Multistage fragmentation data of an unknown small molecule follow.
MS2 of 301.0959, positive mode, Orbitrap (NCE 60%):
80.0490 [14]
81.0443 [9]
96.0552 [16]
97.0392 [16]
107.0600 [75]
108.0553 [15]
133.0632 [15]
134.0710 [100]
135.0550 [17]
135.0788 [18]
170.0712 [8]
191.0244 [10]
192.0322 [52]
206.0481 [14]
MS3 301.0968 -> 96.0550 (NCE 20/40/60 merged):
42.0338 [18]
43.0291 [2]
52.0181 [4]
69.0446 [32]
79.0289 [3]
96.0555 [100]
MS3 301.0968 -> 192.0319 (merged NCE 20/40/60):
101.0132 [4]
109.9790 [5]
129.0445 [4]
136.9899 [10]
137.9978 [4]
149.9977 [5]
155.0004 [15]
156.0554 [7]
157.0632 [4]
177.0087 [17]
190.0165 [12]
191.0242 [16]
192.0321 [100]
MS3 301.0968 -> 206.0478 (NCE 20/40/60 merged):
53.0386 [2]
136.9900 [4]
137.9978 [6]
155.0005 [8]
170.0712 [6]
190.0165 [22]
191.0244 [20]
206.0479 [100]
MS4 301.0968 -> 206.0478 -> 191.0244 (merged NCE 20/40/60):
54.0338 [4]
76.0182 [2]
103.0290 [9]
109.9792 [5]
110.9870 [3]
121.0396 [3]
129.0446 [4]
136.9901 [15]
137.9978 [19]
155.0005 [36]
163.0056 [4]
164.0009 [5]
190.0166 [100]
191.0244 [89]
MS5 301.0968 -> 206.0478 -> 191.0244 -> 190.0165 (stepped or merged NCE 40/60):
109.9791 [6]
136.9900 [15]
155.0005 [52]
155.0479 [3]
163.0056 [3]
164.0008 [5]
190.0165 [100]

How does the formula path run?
C14H14ClN6+ -(C10H8ClN3)-> C4H6N3+
C14H14ClN6+ -(C5H7N3)-> C9H7ClN3+
C14H14ClN6+ -(C4H5N3)-> C10H9ClN3+ -(CH3)-> C9H6ClN3+ -(H)-> C9H5ClN3+
- Adduct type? [M+H]+
- Anyone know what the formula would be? C14H13ClN6
- Proposed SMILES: CN(c1ncc(C#N)cc1Cl)C1CN(c2cnccn2)C1
